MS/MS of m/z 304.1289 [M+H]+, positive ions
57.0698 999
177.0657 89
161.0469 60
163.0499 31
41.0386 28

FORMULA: C15H17N3O4
FRAGMENTS: 177.0657 C9H9N2O2+, 163.0499 C8H7N2O2+, 57.0698 C4H9+
SMILES: CC(C)(C)C(=O)Nc1nnc(-c2ccc3c(c2)OCCO3)o1
INSTRUMENT: Orbitrap ID-X
COLLISION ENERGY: 60% (normalized)
